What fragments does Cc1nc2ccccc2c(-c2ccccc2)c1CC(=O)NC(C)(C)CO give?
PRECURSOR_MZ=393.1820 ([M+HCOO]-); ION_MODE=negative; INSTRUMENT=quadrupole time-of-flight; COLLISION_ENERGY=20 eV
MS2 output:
- 114.0557/189
- 232.1131/854
- 347.1758/1000
